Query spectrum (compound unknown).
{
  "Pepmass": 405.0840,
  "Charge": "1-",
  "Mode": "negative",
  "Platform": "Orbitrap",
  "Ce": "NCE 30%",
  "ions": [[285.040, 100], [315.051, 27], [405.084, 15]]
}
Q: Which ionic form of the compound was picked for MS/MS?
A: [M-H]-
Q: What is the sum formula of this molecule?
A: C19H18O10
Q: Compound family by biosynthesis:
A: Shikimates and Phenylpropanoids > Xanthones
Q: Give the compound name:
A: Neolancerin
Q: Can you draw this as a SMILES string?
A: O=c1c2cc(O)ccc2oc2cc(O)c(C3OC(CO)C(O)C(O)C3O)c(O)c12
Q: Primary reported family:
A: Hypericaceae
